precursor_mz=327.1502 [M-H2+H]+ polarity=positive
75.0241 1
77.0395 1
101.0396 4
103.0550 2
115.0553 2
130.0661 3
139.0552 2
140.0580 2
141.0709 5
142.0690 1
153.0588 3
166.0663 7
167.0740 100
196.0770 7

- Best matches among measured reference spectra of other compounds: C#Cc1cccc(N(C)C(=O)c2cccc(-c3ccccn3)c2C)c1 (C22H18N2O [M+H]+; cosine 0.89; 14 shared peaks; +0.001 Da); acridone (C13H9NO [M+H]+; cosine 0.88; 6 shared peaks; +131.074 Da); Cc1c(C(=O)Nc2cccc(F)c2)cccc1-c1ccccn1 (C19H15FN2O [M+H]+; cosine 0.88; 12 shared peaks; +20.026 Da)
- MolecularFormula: C19H21FN2O2
- Which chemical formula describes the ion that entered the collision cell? C19H20FN2O2+
- For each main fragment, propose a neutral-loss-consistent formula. 167.0740 C9H10FNO+; 166.0663 C9H9FNO+; 153.0588 C8H8FNO+; 141.0709 C8H10FO+
- Putative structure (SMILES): CN(C)C(=O)c1cccc(CN2CCOc3cccc(F)c3C2)c1
- Instrument: Bruker timsTOF Pro 2
- Which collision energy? 60 eV
- Collision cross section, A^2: 175.7
